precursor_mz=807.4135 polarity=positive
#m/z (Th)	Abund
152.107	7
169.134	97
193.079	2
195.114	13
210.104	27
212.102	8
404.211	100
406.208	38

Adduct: [2M+H]+. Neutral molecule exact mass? 403.2027. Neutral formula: C22H30ClN3O2. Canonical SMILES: O=C(NCC1(c2cccc(Cl)c2)CCCC1)NC1CCN(C(=O)C2CC2)CC1. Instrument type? Bruker timsTOF Pro 2. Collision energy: 40 eV. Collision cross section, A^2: 279.5.
